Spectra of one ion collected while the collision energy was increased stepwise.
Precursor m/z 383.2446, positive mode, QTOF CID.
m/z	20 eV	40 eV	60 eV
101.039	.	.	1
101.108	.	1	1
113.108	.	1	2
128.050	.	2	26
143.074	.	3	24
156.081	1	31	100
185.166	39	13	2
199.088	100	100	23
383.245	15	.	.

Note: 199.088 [C12H11N2O+] is the top peak at low CE, replaced by 156.081 [C11H10N+] once the energy is high.
Ionized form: [M+H]+
Molecular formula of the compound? C22H30N4O2
Which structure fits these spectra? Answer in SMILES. CC1CN(C2CCOCC2)CCN1C(=O)NCCc1ccc2ccccc2n1
So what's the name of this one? (2S)-2-methyl-4-(oxan-4-yl)-N-[2-(quinolin-2-yl)ethyl]piperazine-1-carboxamide
